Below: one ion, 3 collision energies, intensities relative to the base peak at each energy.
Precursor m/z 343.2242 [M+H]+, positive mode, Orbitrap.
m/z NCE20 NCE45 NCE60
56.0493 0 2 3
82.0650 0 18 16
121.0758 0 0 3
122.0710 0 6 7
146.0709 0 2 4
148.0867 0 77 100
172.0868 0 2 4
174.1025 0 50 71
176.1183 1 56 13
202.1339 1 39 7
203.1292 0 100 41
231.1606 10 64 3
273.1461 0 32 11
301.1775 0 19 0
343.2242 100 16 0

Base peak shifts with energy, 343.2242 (C18H27N6O+) first, then 148.0867 (C8H10N3+) at the top of the ramp.
What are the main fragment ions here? 301.1775 C15H21N6O+; 273.1461 C13H17N6O+; 231.1606 C13H19N4+; 203.1292 C11H15N4+; 202.1339 C12H16N3+; 176.1183 C10H14N3+; 174.1025 C10H12N3+; 148.0867 C8H10N3+
Which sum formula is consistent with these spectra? C18H26N6O
Best-matching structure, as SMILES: CC(C)c1noc(CN2CCN(c3cc(C4CCC4)ncn3)CC2)n1
